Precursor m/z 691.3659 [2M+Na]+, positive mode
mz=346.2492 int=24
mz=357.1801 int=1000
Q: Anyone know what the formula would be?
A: C18H26N2O4
Q: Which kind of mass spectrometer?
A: Bruker timsTOF Pro 2
Q: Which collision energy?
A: 20/40/60 eV combined
Q: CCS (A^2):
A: 266.2
